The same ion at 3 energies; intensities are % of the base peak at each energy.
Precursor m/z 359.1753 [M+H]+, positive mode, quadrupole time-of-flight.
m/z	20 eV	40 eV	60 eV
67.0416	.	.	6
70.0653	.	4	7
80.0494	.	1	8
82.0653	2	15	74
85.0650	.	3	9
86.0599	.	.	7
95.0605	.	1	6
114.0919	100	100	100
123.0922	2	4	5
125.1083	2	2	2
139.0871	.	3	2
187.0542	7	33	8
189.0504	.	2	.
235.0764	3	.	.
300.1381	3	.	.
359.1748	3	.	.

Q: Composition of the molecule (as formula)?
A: C15H26N4O4S
Q: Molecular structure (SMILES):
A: C1(COC)(C(=O)NC)CCCN1S(=O)(=O)c1c(C)nn(CC)c1C
Q: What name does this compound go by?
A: 1-[(1-ethyl-3,5-dimethyl-1H-pyrazol-4-yl)sulfonyl]-2-(methoxymethyl)-N-methylpyrrolidine-2-carboxamide
